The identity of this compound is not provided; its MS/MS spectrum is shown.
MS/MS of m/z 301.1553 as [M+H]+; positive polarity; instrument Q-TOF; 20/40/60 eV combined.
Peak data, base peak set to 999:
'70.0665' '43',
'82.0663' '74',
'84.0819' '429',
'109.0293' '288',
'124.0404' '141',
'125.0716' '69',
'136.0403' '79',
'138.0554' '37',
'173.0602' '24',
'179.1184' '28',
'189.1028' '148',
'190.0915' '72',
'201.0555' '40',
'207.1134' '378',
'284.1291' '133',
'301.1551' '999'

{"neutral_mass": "300.1474", "precursor_ion": "C17H21N2O3+", "fragments": "284.1291 C17H18NO3+; 207.1134 C11H15N2O2+; 189.1028 C11H13N2O+; 136.0403 C7H6NO2+; 124.0404 C6H6NO2+; 109.0293 C6H5O2+; 84.0819 C5H10N+; 82.0663 C5H8N+", "formula": "C17H20N2O3", "smiles": "O=C(NCC1CCCN1)c1occc1COc1ccccc1"}
